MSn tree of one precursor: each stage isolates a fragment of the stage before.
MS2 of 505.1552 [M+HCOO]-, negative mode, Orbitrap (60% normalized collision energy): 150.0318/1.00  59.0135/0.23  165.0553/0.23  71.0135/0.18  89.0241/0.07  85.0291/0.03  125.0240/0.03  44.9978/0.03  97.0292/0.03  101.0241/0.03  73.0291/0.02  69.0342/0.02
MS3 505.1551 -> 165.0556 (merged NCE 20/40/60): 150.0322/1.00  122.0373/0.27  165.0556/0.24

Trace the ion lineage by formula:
C21H29O14- -(C12H20O11)-> C9H9O3-
1. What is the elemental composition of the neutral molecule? C20H28O12
2. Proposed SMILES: COc1cc(C(C)=O)ccc1OC1OC(COC2OCC(O)C(O)C2O)C(O)C(O)C1O
3. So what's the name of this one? Neolloydosin
